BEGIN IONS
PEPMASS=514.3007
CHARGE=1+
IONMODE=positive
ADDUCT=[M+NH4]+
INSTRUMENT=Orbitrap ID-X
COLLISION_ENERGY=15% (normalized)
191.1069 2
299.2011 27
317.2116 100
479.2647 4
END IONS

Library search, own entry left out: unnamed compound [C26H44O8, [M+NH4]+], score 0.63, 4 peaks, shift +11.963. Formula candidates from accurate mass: C20H38F6N4OS (-0.4 ppm), C26H40O9 (-0.7 ppm), C30H41ClN2S (-2.1 ppm), C15H33F5N10O3 (+2.3 ppm); 88 CHNOPSFCl formulas within 5 ppm. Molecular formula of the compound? C26H40O9. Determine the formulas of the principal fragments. 479.2647 C26H39O8+, 317.2116 C20H29O3+, 299.2011 C20H27O2+. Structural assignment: CC(C)c1cc2c(c(O)c1OC1OC(CO)C(O)C(O)C1O)CC1(O)CCC(O)C(C)(C)C1CC2.
